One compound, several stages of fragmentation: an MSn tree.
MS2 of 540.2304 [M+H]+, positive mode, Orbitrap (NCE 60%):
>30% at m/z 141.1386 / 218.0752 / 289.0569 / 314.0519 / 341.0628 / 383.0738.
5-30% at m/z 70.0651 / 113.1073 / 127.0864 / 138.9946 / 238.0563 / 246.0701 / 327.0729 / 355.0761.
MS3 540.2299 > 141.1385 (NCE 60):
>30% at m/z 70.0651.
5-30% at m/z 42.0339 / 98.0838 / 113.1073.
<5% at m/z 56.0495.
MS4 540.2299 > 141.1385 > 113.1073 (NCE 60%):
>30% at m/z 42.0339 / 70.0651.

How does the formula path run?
C27H35ClN7OS+ -(C19H18ClN5OS)-> C8H17N2+ -(C2H4)-> C6H13N2+
So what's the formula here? C27H34ClN7OS. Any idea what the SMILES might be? Cc1sc2c(c1C)C(c1ccc(Cl)cc1)=NC(CC(=O)NCCCN1CCN(C)CC1)c1nnc(C)n1-2. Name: JQ-35, (S)-.
